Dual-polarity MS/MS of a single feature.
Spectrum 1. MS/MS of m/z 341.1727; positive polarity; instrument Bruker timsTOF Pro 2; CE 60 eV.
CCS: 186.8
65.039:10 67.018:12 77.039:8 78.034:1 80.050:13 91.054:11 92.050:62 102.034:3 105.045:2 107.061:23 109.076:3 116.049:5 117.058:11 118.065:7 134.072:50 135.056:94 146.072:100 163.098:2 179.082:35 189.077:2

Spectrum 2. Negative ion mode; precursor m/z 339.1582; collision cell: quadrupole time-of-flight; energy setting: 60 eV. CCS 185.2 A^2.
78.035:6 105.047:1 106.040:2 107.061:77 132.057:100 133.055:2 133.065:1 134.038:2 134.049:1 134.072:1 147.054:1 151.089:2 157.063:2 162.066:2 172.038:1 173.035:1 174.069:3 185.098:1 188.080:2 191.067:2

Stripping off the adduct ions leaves 340.1654 from 341.1727 as [M+H]+, 340.1655 from 339.1582 as [M-H]-.
Candidate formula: C17H20N6O2. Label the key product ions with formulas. from the [M-H]- precursor, 174.069 C9H8N3O-; 132.057 C7H6N3-; 107.061 C6H7N2-; 78.035 C5H4N-. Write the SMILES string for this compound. Cc1ccc2nnc(CNC(=O)c3n[nH]c4c3CC(C)OC4C)n2c1.
